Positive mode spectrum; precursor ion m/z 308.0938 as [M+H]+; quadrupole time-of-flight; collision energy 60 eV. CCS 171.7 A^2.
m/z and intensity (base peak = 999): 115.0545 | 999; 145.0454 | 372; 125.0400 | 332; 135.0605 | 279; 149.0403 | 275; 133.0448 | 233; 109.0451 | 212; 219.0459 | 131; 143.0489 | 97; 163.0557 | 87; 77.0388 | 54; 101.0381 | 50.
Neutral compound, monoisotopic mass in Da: 307.0856. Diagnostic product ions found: 109.0451 = fluorobenzyl; 77.0388 = phenyl. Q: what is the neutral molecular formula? C15H14FNO5. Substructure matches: carboxylic acid; amide; benzene ring; furan; aryl fluoride. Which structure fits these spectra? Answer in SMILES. O=C(O)CCNC(=O)c1ccc(COc2ccc(F)cc2)o1.
